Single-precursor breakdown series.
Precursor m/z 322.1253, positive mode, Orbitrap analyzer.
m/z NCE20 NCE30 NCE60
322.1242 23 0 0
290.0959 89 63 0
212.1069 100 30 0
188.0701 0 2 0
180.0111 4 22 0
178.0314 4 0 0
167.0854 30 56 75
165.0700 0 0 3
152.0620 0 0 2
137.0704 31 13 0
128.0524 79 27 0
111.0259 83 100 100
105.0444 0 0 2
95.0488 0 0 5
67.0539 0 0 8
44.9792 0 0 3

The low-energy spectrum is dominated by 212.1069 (C14H14NO+), the high-energy spectrum by 111.0259 (C6H7S+).
Determine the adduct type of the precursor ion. [M+H]+
Fragment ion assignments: 212.1069 C14H14NO+, 167.0854 C13H11+, 128.0524 C6H10NS+, 111.0259 C6H7S+
What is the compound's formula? C20H19NOS
Connectivity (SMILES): c1(CC(=O)NCCc2cccs2)ccc(-c2ccccc2)cc1
